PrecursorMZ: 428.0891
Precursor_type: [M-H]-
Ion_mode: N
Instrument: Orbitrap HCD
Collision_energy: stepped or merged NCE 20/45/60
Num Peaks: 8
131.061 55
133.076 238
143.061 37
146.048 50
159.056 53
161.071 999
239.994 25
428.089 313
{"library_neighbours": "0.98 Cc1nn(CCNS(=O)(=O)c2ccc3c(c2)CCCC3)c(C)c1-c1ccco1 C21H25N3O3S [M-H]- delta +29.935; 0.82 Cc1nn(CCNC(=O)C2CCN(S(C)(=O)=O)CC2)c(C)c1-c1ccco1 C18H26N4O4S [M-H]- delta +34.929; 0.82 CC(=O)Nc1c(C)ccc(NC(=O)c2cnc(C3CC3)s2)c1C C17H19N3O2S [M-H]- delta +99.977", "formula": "C18H18F3N3O4S", "precursor_ion": "C18H17F3N3O4S-", "smiles": "Cc1c(-c2ccco2)c(C)nn1CCNS(=O)(=O)c1ccc(OC(F)(F)F)cc1"}
